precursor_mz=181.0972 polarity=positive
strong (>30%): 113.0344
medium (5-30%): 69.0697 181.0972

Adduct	[M+H]+
Formula	C9H12N2O2
Fragments	113.0344 C4H5N2O2+; 69.0697 C5H9+
Name	1-cyclopentyl-1H-pyrazole-4-carboxylic acid
Smiles	C1CCCC1n1cc(C(=O)O)cn1
Instrument	Orbitrap ID-X
Collision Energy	NCE 20
